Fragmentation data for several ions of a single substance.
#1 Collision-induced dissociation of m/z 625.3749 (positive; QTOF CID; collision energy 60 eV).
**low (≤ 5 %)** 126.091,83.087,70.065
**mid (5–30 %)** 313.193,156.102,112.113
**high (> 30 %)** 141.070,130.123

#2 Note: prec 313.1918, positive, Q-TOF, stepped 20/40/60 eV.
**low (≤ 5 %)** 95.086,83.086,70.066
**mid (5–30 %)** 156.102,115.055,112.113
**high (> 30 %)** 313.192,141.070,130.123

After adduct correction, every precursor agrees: 312.1838 from 625.3749 as [2M+H]+, 312.1845 from 313.1918 as [M+H]+.
Identify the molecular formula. C19H24N2O2
Annotate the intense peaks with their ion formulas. from the [M+H]+ precursor, 156.102 C8H14NO2+, 141.070 C11H9+, 130.123 C7H16NO+, 112.113 C7H14N+
Identified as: 4-(hydroxymethyl)-4-methyl-N-[(naphthalen-2-yl)methyl]piperidine-1-carboxamide
Report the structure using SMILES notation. CC1(CO)CCN(C(=O)NCc2ccc3ccccc3c2)CC1
